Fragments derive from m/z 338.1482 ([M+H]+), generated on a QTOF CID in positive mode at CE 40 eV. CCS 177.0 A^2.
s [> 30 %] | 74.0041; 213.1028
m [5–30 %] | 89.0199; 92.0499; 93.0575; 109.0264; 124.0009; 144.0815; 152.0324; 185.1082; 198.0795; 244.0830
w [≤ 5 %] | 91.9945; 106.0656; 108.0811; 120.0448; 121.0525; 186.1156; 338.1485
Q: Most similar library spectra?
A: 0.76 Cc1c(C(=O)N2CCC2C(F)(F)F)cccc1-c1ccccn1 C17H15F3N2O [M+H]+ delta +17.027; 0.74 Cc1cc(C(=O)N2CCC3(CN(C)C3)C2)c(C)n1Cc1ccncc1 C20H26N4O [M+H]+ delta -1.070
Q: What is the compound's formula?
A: C17H18F3N3O
Q: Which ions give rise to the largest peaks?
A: 213.1028 C13H13N2O+; 198.0795 C12H10N2O+; 152.0324 C5H5F3NO+; 124.0009 C3HF3NO+; 109.0264 C4H4F3+; 93.0575 C6H7N+; 92.0499 C6H6N+; 89.0199 C4H3F2+
Q: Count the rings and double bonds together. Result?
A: 9
Q: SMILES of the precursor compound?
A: Cc1cc(C(=O)N2CCC2C(F)(F)F)c(C)n1Cc1ccncc1
